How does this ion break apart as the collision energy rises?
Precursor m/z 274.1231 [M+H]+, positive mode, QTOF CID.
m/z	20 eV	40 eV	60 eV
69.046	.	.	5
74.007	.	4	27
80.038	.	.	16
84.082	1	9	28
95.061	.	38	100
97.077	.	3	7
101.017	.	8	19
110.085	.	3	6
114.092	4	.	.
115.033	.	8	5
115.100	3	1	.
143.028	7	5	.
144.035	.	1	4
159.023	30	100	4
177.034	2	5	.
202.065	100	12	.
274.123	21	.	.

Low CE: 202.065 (C7H12N3O2S+) most intense. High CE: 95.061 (C5H7N2+) most intense.
Annotate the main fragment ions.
202.065 C7H12N3O2S+, 159.023 C5H7N2O2S+, 101.017 C3H5N2S+, 95.061 C5H7N2+, 84.082 C5H10N+, 80.038 C4H4N2+, 74.007 C2H4NS+
Top-ranked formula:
C11H19N3O3S
Can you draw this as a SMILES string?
Cc1nc(S(=O)(=O)N2CCOCC2(C)C)cn1C
What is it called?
4-[(1,2-dimethyl-1H-imidazol-4-yl)sulfonyl]-3,3-dimethylmorpholine
